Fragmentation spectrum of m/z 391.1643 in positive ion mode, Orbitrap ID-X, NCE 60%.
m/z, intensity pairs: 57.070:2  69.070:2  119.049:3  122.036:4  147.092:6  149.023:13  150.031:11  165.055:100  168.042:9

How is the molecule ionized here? [M+H]+. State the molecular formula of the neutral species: C23H22N2O4. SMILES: COc1cccc(OC)c1C(=O)Nc1cccc(NC(=O)c2ccccc2C)c1.
